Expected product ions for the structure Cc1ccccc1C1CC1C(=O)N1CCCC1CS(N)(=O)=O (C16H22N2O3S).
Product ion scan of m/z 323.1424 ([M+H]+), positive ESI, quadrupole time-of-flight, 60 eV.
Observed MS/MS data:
high at m/z 91.055 [C7H7+],115.055 [C9H7+],116.062 [C9H8+],141.070 [C11H9+],144.058 [C10H8O+].
mid at m/z 129.071 [C10H9+],131.086 [C10H11+].
Collision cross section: 175.3
